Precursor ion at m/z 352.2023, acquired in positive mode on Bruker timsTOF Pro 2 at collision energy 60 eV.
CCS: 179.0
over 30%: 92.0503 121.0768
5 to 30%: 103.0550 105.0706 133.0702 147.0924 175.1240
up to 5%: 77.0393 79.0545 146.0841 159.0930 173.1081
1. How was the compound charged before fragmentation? [M+H]+
2. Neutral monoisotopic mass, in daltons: 351.1947
3. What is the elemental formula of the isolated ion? C21H26N3O2+
4. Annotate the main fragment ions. 175.1240 C11H15N2+, 173.1081 C11H13N2+, 147.0924 C9H11N2+, 121.0768 C7H9N2+, 105.0706 C8H9+, 103.0550 C8H7+, 92.0503 C6H6N+, 77.0393 C6H5+
5. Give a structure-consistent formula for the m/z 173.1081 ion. C11H13N2+
6. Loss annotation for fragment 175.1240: C10H11NO2
7. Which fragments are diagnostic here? 77.0393 = phenyl
8. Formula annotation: C21H25N3O2
9. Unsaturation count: 11
10. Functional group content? amide, benzene ring, pyridine, piperidine
11. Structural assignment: Cc1cccc(N2CCC(NC(=O)C3COc4ccccc4C3)CC2)n1
